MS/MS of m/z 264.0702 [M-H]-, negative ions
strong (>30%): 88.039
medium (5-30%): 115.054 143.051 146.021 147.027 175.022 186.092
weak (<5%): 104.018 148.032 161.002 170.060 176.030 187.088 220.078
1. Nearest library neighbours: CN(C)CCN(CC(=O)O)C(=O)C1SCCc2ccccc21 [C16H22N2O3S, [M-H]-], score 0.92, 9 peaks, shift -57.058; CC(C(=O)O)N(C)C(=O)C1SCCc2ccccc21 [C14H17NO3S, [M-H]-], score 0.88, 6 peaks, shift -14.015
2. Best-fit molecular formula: C13H15NO3S
3. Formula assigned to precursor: C13H14NO3S-
4. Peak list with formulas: 186.092 C12H12NO-, 147.027 C9H7S-, 146.021 C9H6S-, 143.051 C10H7O-, 88.039 C3H6NO2-
5. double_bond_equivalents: 7
6. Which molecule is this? 2-[1-(3,4-dihydro-1H-2-benzothiopyran-1-yl)-N-methylformamido]acetic acid
7. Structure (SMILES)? c1cccc2c1C(C(=O)N(C)CC(=O)O)SCC2
8. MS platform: Bruker timsTOF Pro 2
9. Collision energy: 40 eV
10. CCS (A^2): 162.4
